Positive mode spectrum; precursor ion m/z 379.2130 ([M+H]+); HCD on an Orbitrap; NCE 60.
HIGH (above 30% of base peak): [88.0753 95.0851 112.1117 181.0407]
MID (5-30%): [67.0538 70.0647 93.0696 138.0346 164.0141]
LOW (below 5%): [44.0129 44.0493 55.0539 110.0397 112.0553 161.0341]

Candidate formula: C19H27FN4O3. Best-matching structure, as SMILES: NC(=O)c1ccc(F)c(NC(=O)NCC2(N3CCOCC3)CCCCC2)c1.
